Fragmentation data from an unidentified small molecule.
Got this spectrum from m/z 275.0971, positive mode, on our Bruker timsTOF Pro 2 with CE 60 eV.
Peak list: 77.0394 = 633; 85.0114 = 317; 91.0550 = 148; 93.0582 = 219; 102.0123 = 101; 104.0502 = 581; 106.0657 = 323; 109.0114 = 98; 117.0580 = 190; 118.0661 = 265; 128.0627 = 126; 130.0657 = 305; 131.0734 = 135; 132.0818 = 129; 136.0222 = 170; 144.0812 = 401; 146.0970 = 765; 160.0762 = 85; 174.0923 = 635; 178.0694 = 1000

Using [M+H]+, the arithmetic 275.0971 - 1.0073 gives 274.0898 Da for M.
With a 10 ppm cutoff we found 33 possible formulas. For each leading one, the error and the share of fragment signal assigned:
C10H15FN4O2S -0.6 ppm, 100%
C11H19N2O2PS -2.4 ppm, 100%
C13H14N4OS +3.6 ppm, 100%
Parsimony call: C13H14N4OS (+3.6 ppm, RDBE 9) beats C10H15FN4O2S, which covers the fragments equally but needs more heteroatom kinds.
Diagnostic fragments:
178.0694 C10H12NS+, loss of C3H3N3O
174.0923 C11H12NO+, loss of C2H3N3S
146.0970 C10H12N+, loss of C3H3N3OS
104.0502 C7H6N+, loss of C6H9N3OS
77.0394 C6H5+, loss of C7H10N4OS; phenyl
Which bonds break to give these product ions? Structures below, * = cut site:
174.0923 *C1CCCN(c2ccccc2)C1=O
104.0502 *CN(*)c1ccccc1
77.0394 *c1ccccc1
So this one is 1-phenyl-3-(4H-1,2,4-triazol-3-ylsulfanyl)piperidin-2-one, C13H14N4OS, with SMILES [nH]1cnnc1SC1CCCN(c2ccccc2)C1=O.
Positional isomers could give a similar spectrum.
